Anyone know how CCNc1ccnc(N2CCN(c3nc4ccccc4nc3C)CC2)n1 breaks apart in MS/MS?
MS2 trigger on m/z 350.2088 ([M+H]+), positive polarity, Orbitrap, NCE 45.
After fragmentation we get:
137.082 4 C6H9N4+
143.060 4 C9H7N2+
165.114 91 C8H13N4+
186.103 100 C11H12N3+
191.129 11 C10H15N4+
212.119 3 C13H14N3+
350.208 5 C19H24N7+
